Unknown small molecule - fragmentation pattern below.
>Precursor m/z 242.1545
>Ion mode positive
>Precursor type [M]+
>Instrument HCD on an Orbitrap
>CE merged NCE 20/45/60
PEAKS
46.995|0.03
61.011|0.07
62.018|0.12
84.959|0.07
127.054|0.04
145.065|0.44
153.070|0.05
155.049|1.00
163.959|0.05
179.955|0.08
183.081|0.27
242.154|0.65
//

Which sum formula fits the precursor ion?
C16H20NO+
What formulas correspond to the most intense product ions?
183.081 C13H11O+; 155.049 C11H7O+; 153.070 C12H9+; 127.054 C10H7+
The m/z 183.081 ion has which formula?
C13H11O+
Losses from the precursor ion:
C3H9N (trimethylamine) to 183.081
Proposed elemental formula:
C16H20NO+
Substructure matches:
ketone; quaternary ammonium; benzene ring
Top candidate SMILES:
C[N+](C)(C)CCC(=O)c1ccc2ccccc2c1
Name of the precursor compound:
beta-NETA
